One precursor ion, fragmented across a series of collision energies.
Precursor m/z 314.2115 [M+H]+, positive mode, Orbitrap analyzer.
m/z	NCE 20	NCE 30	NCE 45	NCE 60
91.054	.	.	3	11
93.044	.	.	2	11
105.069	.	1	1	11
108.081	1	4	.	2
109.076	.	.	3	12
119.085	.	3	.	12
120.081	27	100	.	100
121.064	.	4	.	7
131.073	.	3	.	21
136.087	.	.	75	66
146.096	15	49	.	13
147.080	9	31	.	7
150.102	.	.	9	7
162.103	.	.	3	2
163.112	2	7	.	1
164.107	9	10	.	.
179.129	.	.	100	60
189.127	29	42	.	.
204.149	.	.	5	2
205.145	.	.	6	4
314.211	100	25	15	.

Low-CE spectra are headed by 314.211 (C20H28NO2+); high-CE spectra are headed by 120.081 (C8H10N+).
MS2 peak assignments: 189.127 C13H17O+, 179.129 C11H17NO+, 147.080 C10H11O+, 146.096 C10H12N+, 136.087 C9H12O+, 131.073 C9H9N+, 120.081 C8H10N+, 119.085 C9H11+
Write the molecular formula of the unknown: C20H27NO2
Top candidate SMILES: Cc1ccc(NCC(O)COc2cc(C)ccc2C(C)C)cc1
